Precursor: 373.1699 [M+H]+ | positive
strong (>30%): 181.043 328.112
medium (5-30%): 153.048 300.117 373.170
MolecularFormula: C19H24N4O2S
Elemental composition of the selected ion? C19H25N4O2S+
How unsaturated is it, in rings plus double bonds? 10
Functional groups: amide; benzene ring; pyrrolidine; thiazole
Output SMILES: CN(C)C(=O)C(Cc1ccccc1)NC(=O)C1CCCN1c1nccs1
Instrument: Bruker timsTOF Pro 2
Which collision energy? 20 eV
Collision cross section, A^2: 182.1
